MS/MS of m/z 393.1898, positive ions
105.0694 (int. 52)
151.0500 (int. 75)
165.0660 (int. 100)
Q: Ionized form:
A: [M+Na]+
Q: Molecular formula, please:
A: C20H26N4O3
Q: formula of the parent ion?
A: C20H26N4NaO3+
Q: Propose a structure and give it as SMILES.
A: Cc1c(NC(=O)CNC(=O)C2CCCCC2)c(=O)n(-c2ccccc2)n1C
Q: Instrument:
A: Orbitrap ID-X
Q: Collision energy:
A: 60% (normalized)
